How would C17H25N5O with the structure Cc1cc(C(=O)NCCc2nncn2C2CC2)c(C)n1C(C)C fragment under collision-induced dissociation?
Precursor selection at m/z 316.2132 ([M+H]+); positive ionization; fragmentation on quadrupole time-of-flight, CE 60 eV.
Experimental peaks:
(94.066, 12) [C6H8N+]
(122.061, 100) [C7H8NO+]
(164.108, 5) [C10H14NO+]
